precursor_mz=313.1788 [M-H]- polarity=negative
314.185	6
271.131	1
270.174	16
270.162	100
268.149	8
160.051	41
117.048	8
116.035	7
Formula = C16H22N6O
Precursor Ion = C16H21N6O-
Neutral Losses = CHNO (isocyanic acid) to 270.174
Smiles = CC1CC(C)CC(NC(=O)c2cccc(-n3nnnc3N)c2)C1
Instrument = Bruker timsTOF Pro 2
Collision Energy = stepped 20/40/60 eV
Ccs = 188.6
